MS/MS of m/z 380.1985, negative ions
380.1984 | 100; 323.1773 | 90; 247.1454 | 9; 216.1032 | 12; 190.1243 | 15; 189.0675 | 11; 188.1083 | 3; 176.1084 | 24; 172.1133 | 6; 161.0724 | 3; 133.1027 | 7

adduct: [M-H]-
neutral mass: 381.2052
formula: C22H27N3O3
fragments: 323.1773 C20H23N2O2-, 190.1243 C12H16NO-, 176.1084 C11H14NO-
smiles: CNC(=O)C(NC(=O)CNC(=O)c1ccc(C(C)(C)C)cc1)c1ccccc1
instrument: Bruker timsTOF Pro 2
collision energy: 20/40/60 eV combined
ccs: 204.3
